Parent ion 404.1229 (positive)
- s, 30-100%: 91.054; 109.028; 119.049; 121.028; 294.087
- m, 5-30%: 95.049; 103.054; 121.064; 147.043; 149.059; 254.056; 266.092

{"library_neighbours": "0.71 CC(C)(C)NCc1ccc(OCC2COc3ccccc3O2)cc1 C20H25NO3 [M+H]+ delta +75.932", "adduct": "[M+H]+", "neutral_mass": "403.1168", "formula": "C22H17N3O5", "rdbe": "16", "groups": "amide, benzene ring, pyrazole", "smiles": "O=C(Nc1cnn(CC2COc3ccccc3O2)c1)c1cc(=O)c2ccccc2o1", "instrument": "Orbitrap ID-X", "collision_energy": "60% (normalized)"}
